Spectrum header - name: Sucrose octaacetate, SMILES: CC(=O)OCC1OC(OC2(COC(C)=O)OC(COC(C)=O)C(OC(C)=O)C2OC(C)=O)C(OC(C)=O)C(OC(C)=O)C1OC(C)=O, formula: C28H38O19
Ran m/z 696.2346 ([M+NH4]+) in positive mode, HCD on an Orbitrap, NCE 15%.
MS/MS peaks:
331.1024 30 "C14H19O9+" | 271.0817 8 "C12H15O7+" | 211.0604 100 "C10H11O5+" | 169.0496 92 "C8H9O4+" | 127.0388 8 "C6H7O3+"
109.0283 53 "C6H5O2+"
